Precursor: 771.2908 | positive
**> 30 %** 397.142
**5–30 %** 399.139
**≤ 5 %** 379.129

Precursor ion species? [2M+Na]+. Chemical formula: C19H23ClN4O2. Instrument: Bruker timsTOF Pro 2. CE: 40 eV. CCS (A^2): 266.4.
